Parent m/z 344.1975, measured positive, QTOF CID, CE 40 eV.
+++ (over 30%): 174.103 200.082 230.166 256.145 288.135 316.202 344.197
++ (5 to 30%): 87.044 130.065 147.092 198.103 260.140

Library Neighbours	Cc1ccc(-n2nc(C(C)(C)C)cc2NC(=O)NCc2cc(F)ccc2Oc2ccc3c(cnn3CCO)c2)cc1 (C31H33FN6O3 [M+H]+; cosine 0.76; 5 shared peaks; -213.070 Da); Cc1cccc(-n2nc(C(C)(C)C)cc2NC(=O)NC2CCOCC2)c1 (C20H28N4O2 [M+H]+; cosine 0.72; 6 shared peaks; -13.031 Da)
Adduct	[M+H]+
Formula	C19H25N3O3
Precursor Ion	C19H26N3O3+
Fragments	288.135 C15H18N3O3+, 256.145 C15H18N3O+, 230.166 C14H20N3+, 200.082 C11H10N3O+, 174.103 C10H12N3+
Name	N-(3-tert-butyl-4-methyl-1-phenyl-1H-pyrazol-5-yl)-1,4-dioxane-2-carboxamide
Smiles	c1ccccc1-n1nc(C(C)(C)C)c(C)c1NC(=O)C1COCCO1
